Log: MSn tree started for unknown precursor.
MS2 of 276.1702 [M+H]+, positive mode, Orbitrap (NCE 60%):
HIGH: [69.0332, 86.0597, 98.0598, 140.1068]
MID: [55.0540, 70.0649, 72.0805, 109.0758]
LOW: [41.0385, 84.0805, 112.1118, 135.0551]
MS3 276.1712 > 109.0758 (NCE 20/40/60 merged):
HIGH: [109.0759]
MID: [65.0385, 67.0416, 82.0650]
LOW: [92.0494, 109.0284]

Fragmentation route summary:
C15H22N3O2+ -(C9H13NO2)-> C6H9N2+
Formula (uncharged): C15H21N3O2. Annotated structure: Cc1ccncc1NC(=O)C(C(C)C)N1CCCC1=O.
